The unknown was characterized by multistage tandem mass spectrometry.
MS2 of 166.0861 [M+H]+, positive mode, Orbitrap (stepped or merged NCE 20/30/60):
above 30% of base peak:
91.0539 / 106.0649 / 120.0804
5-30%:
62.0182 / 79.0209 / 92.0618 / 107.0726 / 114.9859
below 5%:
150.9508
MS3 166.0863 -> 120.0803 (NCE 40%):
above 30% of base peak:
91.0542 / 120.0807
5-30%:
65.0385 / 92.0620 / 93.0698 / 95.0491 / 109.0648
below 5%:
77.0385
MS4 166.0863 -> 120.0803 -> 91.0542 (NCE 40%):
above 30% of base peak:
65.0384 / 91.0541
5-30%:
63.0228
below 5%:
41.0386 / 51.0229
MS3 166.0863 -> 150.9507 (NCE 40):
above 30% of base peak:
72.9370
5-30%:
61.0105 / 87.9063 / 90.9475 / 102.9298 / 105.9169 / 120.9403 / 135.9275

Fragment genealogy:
C9H12NO2+ -(CH2O2)-> C8H10N+ -(CH3N)-> C7H7+
Formula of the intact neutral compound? C9H11NO2. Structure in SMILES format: O=C(O)CNc1ccc(C)cc1. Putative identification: p-Tolylamino-acetic acid.
